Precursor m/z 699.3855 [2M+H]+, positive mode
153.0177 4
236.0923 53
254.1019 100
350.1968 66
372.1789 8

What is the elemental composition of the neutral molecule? C19H27NO5. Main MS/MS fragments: 350.1968 C19H28NO5+; 254.1019 C12H16NO5+; 236.0923 C12H14NO4+; 153.0177 C7H5O4+. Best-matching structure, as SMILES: CC1CCC(OC2CCN(C(=O)c3cc(C)c(C(=O)O)o3)CC2)CC1. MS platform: Bruker timsTOF Pro 2. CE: 40 eV. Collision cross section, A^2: 278.4.
